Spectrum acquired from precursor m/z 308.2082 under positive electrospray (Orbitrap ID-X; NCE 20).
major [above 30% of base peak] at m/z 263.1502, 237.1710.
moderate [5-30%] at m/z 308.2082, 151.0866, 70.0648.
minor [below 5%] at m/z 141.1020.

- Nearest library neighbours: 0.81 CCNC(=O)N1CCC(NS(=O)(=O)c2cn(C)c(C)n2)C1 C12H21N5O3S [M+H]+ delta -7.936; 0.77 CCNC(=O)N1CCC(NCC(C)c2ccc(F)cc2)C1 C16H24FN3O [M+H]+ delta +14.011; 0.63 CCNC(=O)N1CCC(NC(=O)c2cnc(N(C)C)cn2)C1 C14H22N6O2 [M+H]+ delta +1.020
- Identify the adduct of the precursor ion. [M+H]+
- What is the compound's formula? C15H25N5O2
- Which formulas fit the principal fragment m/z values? 263.1502 C13H19N4O2+; 237.1710 C12H21N4O+; 151.0866 C8H11N2O+; 70.0648 C4H8N+
- What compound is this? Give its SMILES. CCNC(=O)N1CCC(NC(=O)c2cc(C(C)C)nn2C)C1
